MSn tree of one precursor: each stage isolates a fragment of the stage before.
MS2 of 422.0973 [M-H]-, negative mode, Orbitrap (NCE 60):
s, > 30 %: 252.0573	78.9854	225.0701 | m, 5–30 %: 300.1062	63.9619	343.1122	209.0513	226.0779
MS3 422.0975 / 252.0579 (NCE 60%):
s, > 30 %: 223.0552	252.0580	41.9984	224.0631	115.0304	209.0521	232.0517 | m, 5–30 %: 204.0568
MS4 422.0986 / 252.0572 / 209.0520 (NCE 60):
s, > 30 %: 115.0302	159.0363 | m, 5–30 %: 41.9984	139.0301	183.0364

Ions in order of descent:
C22H17FN3O3S-, minus C8H10O2S gives C14H7FN3O-
Formula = C22H18FN3O3S
Smiles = Cc1ccc(S(C)(=O)=O)cc1C(=O)Nc1ccc(-c2nc3c(F)cccc3[nH]2)cc1
